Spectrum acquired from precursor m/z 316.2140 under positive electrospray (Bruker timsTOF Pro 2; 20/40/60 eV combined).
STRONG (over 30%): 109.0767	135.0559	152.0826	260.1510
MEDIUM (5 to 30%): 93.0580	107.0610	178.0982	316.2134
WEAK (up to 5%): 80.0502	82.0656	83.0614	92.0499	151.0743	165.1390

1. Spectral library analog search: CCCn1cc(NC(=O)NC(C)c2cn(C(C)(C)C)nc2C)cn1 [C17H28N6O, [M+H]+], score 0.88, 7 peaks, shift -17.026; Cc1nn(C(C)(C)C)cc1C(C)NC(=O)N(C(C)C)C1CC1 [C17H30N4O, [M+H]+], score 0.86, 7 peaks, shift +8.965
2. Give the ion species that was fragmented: [M+H]+
3. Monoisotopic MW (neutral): 315.2059
4. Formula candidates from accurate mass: C9H27ClFN9 (+1.7 ppm), C17H25N5O (+2.6 ppm), C17H33NS2 (+4.1 ppm), C16H29NO5 (+6.8 ppm); 10 CHNOPSFCl formulas within 10 ppm
5. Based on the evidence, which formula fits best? C17H25N5O
6. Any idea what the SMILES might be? Cc1nn(C(C)(C)C)cc1C(C)NC(=O)NCc1ccncc1
7. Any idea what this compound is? 3-[1-(1-tert-butyl-3-methyl-1H-pyrazol-4-yl)ethyl]-1-[(pyridin-4-yl)methyl]urea
